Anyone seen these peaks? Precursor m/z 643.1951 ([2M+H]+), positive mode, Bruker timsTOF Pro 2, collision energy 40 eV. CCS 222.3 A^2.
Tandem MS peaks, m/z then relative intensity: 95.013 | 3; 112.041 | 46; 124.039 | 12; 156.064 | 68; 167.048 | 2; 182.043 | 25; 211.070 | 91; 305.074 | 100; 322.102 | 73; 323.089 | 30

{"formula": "C12H14F3N3O4", "smiles": "C(N)(=O)c1ccc(CNC(=O)N2CC(OC)(C(F)(F)F)C2)o1", "name": "N-[(5-carbamoylfuran-2-yl)methyl]-3-methoxy-3-(trifluoromethyl)azetidine-1-carboxamide"}
